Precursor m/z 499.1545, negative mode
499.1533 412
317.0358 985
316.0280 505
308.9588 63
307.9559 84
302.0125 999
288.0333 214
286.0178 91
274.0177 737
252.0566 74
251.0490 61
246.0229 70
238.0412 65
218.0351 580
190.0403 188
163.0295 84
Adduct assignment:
[M-H]-
Exact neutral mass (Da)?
500.1627
Formula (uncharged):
C25H26ClFN4O4
What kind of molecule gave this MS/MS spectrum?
Organoheterocyclic compounds > Diazanaphthalenes > Benzodiazines
Contained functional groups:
methoxy, tertiary amine, aniline nitrogen, benzene ring, pyrrolidine, pyrimidine, aryl fluoride
Name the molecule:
Simotinib
2D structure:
COc1cc2ncnc(Nc3ccc(F)c(Cl)c3)c2cc1OCCN1CC2(CC2)C2(C1)OCCO2
MS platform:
Orbitrap ID-X, MSn scans merged into one pseudo-MS2
Collision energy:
merged NCE 20/40/45/60
